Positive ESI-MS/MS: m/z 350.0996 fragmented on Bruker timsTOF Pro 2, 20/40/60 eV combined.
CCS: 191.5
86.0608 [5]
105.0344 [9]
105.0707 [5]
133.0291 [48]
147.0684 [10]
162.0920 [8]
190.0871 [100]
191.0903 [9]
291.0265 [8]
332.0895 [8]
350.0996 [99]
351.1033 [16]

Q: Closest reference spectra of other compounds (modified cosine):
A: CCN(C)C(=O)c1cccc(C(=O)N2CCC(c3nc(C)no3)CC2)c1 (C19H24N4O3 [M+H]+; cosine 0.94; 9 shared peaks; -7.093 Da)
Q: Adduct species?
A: [M+H]+
Q: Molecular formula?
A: C16H19N3O2S2
Q: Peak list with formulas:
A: 190.0871 C11H12NO2+; 147.0684 C9H9NO+; 133.0291 C8H5O2+
Q: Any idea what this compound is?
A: N1-ethyl-N1-methyl-N3-[4-methyl-5-(methylsulfanyl)-1,3-thiazol-2-yl]benzene-1,3-dicarboxamide
Q: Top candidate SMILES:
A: CCN(C)C(=O)c1cccc(C(=O)Nc2nc(C)c(SC)s2)c1
